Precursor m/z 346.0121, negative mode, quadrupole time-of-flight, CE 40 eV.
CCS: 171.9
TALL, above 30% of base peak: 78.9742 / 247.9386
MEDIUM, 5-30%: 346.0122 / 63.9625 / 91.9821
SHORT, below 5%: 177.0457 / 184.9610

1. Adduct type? [M-H]-
2. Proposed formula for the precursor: C13H17BrNO3S-
3. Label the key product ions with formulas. 247.9386 C7H7BrNO2S-; 78.9742 HNO2S-; 63.9625 O2S-
4. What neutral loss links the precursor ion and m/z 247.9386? C6H10O
5. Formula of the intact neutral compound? C13H18BrNO3S
6. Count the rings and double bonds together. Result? 5
7. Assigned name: 1-(4-bromophenyl)-N-{[(1S,2R)-2-hydroxycyclopentyl]methyl}methanesulfonamide
8. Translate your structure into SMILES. O=S(=O)(Cc1ccc(Br)cc1)NCC1CCCC1O
